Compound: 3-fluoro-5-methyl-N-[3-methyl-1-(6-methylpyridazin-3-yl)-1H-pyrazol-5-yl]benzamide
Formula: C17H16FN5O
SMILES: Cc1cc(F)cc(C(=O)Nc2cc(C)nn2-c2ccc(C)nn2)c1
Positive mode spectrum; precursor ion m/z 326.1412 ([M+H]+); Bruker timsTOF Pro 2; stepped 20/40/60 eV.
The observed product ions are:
<mz>83.0302 109.0455 137.0410 216.0942 308.1315 326.1422</mz>
<ab>11 69 100 69 3 14</ab>
CCS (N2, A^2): 179.7
